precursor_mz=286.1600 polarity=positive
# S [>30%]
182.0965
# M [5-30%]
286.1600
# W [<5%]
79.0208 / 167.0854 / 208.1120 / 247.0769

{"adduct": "[M+H-H2O]+", "candidate_formulas": "C8H20F3N7O2 (+0.8 ppm), C21H21NO (+3.2 ppm), C15H23F2NO3 (-4.3 ppm), C11H19F2N7O (+4.5 ppm); 11 CHNOPSFCl formulas within 5 ppm", "formula": "C21H21NO", "precursor_ion": "C21H20N+", "fragments": "182.0965 C13H12N+", "groups": "alcohol; aniline nitrogen; benzene ring", "smiles": "OC(CC(Nc1ccccc1)c1ccccc1)c1ccccc1", "instrument": "Orbitrap ID-X", "collision_energy": "NCE 20"}
